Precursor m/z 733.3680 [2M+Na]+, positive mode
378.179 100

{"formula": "C20H25N3O3", "instrument": "Bruker timsTOF Pro 2", "collision_energy": "40 eV", "ccs": "278.9"}
